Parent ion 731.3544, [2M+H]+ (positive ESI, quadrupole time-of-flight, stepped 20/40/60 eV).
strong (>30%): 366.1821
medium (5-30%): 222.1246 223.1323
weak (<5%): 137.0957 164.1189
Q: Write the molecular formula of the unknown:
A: C21H23N3O3
Q: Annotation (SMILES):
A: COC(=O)C1CCc2nnc(C(C)Oc3ccc4ccccc4c3)n2CC1
